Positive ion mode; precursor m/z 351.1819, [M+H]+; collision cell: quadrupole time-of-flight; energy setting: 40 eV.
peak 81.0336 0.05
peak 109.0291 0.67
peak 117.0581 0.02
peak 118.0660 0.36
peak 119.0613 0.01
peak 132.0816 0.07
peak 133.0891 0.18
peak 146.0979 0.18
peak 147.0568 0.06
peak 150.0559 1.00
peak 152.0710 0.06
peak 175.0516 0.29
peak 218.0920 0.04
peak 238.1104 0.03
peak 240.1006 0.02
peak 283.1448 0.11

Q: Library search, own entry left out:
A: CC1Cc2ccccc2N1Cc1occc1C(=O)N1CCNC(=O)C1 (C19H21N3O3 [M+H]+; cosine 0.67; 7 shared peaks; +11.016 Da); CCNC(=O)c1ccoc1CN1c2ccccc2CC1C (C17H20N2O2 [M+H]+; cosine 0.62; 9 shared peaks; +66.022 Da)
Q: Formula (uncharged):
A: C20H22N4O2
Q: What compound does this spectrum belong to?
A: N-[2-(1H-imidazol-1-yl)ethyl]-2-[(2-methyl-2,3-dihydro-1H-indol-1-yl)methyl]furan-3-carboxamide
Q: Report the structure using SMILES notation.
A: CC1Cc2ccccc2N1Cc1occc1C(=O)NCCn1ccnc1
